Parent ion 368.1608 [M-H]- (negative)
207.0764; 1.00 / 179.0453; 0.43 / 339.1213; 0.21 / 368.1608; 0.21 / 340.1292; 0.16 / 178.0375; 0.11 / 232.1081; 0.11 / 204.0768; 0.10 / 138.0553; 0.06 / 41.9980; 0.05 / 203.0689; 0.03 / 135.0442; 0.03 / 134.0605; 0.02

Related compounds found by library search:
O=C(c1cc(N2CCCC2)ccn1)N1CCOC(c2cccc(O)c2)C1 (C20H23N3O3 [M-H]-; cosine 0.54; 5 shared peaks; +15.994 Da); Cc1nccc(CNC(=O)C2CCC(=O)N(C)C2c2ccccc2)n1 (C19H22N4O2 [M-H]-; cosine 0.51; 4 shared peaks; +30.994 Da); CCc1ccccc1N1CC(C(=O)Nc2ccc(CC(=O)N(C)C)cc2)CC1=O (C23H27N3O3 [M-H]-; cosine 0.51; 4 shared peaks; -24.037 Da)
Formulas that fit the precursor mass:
C15H32ClN3OS2 (+1.5 ppm), C13H20FN9O3 (+2.1 ppm), C20H23N3O4 (-2.1 ppm), C13H23N9O2S (-4.0 ppm); 32 CHNOPSFCl formulas within 5 ppm
Based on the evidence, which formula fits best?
C20H23N3O4
Fragment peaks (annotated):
339.1213 C18H17N3O4-, 207.0764 C10H11N2O3-, 179.0453 C8H7N2O3-
Moieties:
amide, lactam, benzene ring, pyridine
Identify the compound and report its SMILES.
C1(=O)c2cc(=O)c(OCC)cn2CCN1CCNC(=O)c1ccccc1C
Instrument:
Orbitrap ID-X
Which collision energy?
NCE 30%
